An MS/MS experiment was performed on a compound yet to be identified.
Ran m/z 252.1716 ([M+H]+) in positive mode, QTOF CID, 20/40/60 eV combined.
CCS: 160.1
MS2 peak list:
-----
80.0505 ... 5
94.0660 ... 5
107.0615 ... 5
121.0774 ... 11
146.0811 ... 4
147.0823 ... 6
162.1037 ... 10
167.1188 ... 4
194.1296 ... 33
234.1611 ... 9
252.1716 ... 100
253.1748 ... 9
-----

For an [M+H]+ ion, the uncharged species has mass 252.1716 - 1.0073 = 251.1643 Da.
The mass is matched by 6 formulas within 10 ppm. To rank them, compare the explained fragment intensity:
C13H21N3O2 +3.8 ppm, 88%
C11H26NO3P -2.8 ppm, 75%
C12H26ClNO2 -3.5 ppm, 35%
C10H22FN3O3 -0.8 ppm, 19%
The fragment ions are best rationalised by C13H21N3O2 (delta +3.8 ppm, RDBE 5).
Explained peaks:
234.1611 C13H20N3O+, loss of water (H2O)
194.1296 C10H16N3O+, loss of C3H6O
162.1037 C9H12N3+, loss of C4H10O2
121.0774 C7H9N2+, loss of C6H13NO2
107.0615 C6H7N2+, loss of C7H15NO2
94.0660 C6H8N+, loss of C7H14N2O2
80.0505 C5H6N+, loss of C8H16N2O2
Substructure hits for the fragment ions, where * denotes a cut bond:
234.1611 *C(C)CN(c1cc(C)nc(COC)n1)C1CC1
194.1296 *N(c1cc(C)nc(COC)n1)C1CC1
107.0615 *Cc1nc(*)cc(C)n1
94.0660 *C(C)CN(*)C1CC1
The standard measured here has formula C13H21N3O2 and structure C1CC1N(CC(C)O)c1cc(C)nc(COC)n1.
